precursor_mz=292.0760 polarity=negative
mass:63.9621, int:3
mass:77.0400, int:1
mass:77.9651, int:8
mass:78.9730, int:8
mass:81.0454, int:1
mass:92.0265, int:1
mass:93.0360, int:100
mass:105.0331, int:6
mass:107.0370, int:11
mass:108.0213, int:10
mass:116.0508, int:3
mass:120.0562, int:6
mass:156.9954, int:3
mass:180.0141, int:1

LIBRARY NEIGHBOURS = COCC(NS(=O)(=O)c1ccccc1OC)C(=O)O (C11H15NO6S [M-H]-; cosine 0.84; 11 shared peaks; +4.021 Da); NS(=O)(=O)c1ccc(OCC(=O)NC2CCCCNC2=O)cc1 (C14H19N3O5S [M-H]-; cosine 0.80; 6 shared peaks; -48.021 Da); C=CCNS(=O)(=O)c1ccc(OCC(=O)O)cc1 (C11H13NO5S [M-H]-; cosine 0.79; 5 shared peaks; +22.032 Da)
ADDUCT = [M-H]-
CANDIDATE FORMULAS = C13H15N3O3S (-0.5 ppm), C14H16NO4P (+5.4 ppm), C13H18ClF2NS (+5.5 ppm); 44 CHNOPSFCl formulas within 10 ppm
FORMULA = C13H15N3O3S
PRECURSOR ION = C13H14N3O3S-
FRAGMENTS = 120.0562 C6H6N3-; 105.0331 C7H5O-; 93.0360 C6H5O-; 78.9730 HNO2S-; 77.9651 NO2S-; 63.9621 O2S-
RDBE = 8
SMILES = S(=O)(=O)(c1ccccc1OC)N1CC(c2cc[nH]n2)C1
INSTRUMENT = Bruker timsTOF Pro 2
COLLISION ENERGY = 60 eV
CCS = 161.1
